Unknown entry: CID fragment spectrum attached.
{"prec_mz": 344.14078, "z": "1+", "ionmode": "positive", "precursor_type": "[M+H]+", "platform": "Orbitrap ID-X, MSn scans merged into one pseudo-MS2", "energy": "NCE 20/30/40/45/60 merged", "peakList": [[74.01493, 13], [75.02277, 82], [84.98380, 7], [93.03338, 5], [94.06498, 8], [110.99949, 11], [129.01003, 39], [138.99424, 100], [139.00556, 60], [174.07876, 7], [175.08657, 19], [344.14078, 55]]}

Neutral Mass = 343.1339
Precursor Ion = C20H23ClNO2+
Fragments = 138.99424 C7H4ClO+, 110.99949 C6H4Cl+, 94.06498 C6H8N+, 75.02277 C6H3+, 74.01493 C6H2+
Formula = C20H22ClNO2
Rdbe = 10
Groups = amide; benzene ring; piperidine; aryl chloride
Smiles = O=C(c1ccc(Cl)cc1)N1CCC(CCOc2ccccc2)CC1
Name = 1-(4-chlorobenzoyl)-4-(2-phenoxyethyl)piperidine
